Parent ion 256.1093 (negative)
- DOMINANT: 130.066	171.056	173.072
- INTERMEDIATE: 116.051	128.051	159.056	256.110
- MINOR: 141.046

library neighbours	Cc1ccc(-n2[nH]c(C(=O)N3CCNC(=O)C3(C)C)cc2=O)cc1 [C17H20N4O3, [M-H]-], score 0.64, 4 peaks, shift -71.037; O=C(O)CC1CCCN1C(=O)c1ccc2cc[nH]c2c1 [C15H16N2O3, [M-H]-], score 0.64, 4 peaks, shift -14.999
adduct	[M-H]-
candidate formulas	C14H15N3O2 (+0.6 ppm), C7H15N9S (-2.1 ppm), C11H16FN3O3 (-3.9 ppm), C13H20ClNO2 (-6.5 ppm), C6H20ClN7S (-9.2 ppm); 17 CHNOPSFCl formulas within 10 ppm
formula	C14H15N3O2
groups	amide; benzene ring; indole
smiles	NC(=O)c1cn(CC(=O)NC2CC2)c2ccccc12
instrument	Bruker timsTOF Pro 2
collision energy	20/40/60 eV combined
ccs	164.2
